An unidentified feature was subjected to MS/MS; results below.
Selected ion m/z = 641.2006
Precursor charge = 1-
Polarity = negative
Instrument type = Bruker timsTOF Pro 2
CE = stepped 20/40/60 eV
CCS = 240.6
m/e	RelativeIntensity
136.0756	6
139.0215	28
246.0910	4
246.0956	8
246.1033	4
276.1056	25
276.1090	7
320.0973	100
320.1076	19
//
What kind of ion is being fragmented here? [2M-H]-. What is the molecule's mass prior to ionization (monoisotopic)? 321.1035. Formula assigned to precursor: C32H37N2O8S2-. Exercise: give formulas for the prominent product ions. 320.0973 C16H18NO4S-; 276.1056 C15H18NO2S-; 246.0956 C14H16NOS-; 139.0215 C7H7OS-; 136.0756 C8H10NO-. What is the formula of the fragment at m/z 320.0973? C16H18NO4S-. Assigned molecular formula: C16H19NO4S. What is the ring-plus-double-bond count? 8. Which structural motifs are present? carboxylic acid, amide, pyrrolidine, thiophene. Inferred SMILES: s1c(C(=O)N2CC3CCCC3C2C(=O)O)cc2c1CCOC2.
